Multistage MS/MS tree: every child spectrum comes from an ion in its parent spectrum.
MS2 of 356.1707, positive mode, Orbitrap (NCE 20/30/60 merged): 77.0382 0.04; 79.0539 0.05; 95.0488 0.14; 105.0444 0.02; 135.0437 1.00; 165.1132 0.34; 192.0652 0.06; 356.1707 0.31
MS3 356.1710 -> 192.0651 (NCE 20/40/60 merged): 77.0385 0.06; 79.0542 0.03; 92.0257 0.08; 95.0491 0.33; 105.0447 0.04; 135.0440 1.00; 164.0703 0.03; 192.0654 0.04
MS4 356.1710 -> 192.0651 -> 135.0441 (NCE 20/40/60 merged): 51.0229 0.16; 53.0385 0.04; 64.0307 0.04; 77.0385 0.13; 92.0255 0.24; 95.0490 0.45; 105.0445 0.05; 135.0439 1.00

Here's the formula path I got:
C18H22N5O3+ -(C8H12N4)-> C10H10NO3+ -(C2H3NO)-> C8H7O2+
1. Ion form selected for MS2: [M+H]+
2. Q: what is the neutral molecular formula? C18H21N5O3
3. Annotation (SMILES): COc1ccccc1C(=O)NCC(=O)N1CCn2c(nnc2C2CC2)C1
